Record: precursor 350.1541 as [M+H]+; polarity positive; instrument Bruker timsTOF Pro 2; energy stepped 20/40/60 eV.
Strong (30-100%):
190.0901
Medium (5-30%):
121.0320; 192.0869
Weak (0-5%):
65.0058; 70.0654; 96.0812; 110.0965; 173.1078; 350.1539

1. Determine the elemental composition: C17H23N3O3S
2. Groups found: tertiary amine, benzene ring
3. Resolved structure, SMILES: Cc1ccc(-c2noc(CN(C(C)CS(C)(=O)=O)C3CC3)n2)cc1
